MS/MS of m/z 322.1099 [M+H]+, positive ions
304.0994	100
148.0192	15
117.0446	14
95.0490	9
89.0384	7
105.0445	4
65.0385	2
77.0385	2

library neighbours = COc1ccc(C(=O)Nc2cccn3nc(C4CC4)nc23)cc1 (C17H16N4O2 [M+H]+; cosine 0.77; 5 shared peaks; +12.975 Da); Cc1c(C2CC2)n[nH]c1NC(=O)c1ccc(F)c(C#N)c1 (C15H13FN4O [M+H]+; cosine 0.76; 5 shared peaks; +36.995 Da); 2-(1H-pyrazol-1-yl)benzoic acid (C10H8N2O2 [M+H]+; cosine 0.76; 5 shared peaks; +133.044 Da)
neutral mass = 321.1026
candidate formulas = C17H12FN5O (+0.1 ppm), C13H17F2NO6 (+0.7 ppm), C9H14ClF2N9 (-0.8 ppm), C11H19F4NO3S (+1.4 ppm); 26 CHNOPSFCl formulas within 5 ppm
formula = C17H12FN5O
fragments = 304.0994 C17H11FN5+; 148.0192 C8H3FNO+; 117.0446 C7H5N2+
neutral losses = H2O (water) to 304.0994
smiles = Cc1nc(NC(=O)c2ccc(C#N)cc2F)nn1-c1ccccc1
instrument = Orbitrap ID-X
collision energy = 45% (normalized)
